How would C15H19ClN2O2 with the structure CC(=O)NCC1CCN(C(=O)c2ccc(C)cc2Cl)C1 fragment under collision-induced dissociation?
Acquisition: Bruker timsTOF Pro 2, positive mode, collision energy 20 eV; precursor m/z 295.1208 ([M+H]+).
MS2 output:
84.0814;2.7 125.1085;17.8 153.0111;100.0 236.0847;2.8 253.1113;12.2
295.1213;42.9
Collision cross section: 163.7
